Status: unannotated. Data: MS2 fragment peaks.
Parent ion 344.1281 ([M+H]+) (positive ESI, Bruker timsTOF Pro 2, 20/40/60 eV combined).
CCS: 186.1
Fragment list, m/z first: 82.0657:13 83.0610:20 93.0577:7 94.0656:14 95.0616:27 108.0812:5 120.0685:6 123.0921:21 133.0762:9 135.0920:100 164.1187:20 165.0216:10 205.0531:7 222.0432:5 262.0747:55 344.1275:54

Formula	C17H18ClN5O
Smiles	C1CC(c2ccnn2C)N(CC(=O)Nc2ccc(C#N)c(Cl)c2)C1
Name	N-(3-chloro-4-cyanophenyl)-2-[2-(1-methyl-1H-pyrazol-5-yl)pyrrolidin-1-yl]acetamide
